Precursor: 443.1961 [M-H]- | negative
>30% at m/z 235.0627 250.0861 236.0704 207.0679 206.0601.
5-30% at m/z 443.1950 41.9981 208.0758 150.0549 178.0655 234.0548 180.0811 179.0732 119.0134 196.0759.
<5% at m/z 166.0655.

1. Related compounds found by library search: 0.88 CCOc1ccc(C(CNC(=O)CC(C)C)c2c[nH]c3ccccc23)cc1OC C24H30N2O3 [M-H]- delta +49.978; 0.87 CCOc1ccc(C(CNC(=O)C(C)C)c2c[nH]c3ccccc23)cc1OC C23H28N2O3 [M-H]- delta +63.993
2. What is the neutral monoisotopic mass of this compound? 444.2049
3. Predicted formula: C27H28N2O4
4. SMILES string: CCOc1ccc(C(CNC(=O)c2ccc(OC)cc2)c2c[nH]c3ccccc23)cc1OC
5. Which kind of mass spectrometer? Orbitrap ID-X, MSn scans merged into one pseudo-MS2
6. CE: merged NCE 20/40/45/60
